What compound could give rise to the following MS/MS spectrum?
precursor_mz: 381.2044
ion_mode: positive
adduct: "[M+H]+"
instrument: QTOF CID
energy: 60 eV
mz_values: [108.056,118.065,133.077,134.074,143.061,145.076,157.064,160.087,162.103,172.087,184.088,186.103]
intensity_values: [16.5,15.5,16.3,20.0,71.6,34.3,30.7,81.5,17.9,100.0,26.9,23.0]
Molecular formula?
C20H24N6O2
SMILES:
COCC(=O)Nc1c[nH]nc1C1CCCN(c2ncnc3ccc(C)cc23)C1
